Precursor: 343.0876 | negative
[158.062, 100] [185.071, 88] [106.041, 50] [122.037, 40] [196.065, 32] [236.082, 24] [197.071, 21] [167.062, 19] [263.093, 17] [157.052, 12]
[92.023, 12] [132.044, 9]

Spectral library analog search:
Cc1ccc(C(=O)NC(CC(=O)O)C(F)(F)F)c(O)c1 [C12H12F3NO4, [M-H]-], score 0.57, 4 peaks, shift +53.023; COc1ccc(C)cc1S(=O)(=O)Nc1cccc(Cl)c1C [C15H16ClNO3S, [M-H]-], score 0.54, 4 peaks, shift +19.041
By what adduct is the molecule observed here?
[M-H]-
Which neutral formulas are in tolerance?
C16H16N4O3S (+1.6 ppm), C13H20ClF3N2OS (+3.4 ppm), C11H23Cl2N4O2P (+3.8 ppm), C10H18F2N4O5S (-5.0 ppm), C10H19Cl2FN6O2 (+5.3 ppm); 95 CHNOPSFCl formulas within 10 ppm
Identify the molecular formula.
C16H16N4O3S
Assigned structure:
COc1ccc(S(=O)(=O)Nc2cccnc2-n2cccn2)cc1C
Proper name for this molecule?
4-methoxy-3-methyl-N-[2-(1H-pyrazol-1-yl)pyridin-3-yl]benzene-1-sulfonamide
Instrument:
Bruker timsTOF Pro 2
Energy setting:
60 eV
CCS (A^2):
191.1
